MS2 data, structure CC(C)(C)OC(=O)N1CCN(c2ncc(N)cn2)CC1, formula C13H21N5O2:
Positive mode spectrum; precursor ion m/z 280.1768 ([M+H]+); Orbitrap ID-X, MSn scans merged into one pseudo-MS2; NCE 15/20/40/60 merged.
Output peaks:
over 30%: m/z 110.071 / 137.082 / 180.124 / 224.114
5 to 30%: m/z 44.049 / 57.070 / 67.029 / 69.045 / 83.060
up to 5%: m/z 42.034 / 56.049 / 57.045 / 68.049 / 70.065 / 84.056 / 85.040
